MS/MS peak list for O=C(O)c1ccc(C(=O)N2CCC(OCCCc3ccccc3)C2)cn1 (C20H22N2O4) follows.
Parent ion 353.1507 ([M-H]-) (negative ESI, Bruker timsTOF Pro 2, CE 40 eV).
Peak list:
> 77.040 27 [C6H5-]
> 78.035 307 [C5H4N-]
> 103.055 43 [C8H7-]
> 115.055 102 [C9H7-]
> 121.039 69 [C6H5N2O-]
> 131.050 319
> 133.066 999 [C9H9O-]
> 135.056 159 [C7H7N2O-]
> 135.080 40 [C9H11O-]
> 144.045 111 [C9H6NO-]
> 145.041 150 [C8H5N2O-]
> 146.061 46 [C9H8NO-]
> 155.062 52 [C10H7N2-]
> 163.051 295 [C8H7N2O2-]
> 171.056 80 [C10H7N2O-]
> 173.072 271 [C10H9N2O-]
Ion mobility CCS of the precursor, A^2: 190.0
